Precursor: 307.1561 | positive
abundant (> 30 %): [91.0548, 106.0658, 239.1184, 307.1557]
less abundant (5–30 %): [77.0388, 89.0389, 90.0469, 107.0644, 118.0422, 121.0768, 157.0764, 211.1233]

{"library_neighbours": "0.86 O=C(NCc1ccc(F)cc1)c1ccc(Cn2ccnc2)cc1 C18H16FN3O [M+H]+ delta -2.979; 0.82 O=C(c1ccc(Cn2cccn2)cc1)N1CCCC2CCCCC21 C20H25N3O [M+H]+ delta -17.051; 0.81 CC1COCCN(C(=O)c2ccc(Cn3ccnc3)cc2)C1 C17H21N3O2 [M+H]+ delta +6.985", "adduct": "[M+H]+", "neutral_mass": "306.1481", "candidate_formulas": "C18H18N4O (+2.5 ppm), C18H26S2 (+4.0 ppm), C12H23ClN4O3 (+9.7 ppm); 28 CHNOPSFCl formulas within 10 ppm", "formula": "C18H18N4O", "fragments": "239.1184 C15H15N2O+, 121.0768 C7H9N2+, 106.0658 C7H8N+, 91.0548 C7H7+, 90.0469 C7H6+", "diagnostic_ions": "91.0548 = benzyl/tropylium; 77.0388 = phenyl", "groups": "amide, benzene ring, pyridine, pyrazole", "smiles": "CC(NC(=O)c1ccc(Cn2cccn2)cc1)c1ccncc1", "instrument": "Bruker timsTOF Pro 2", "collision_energy": "20/40/60 eV combined", "ccs": "186.7"}
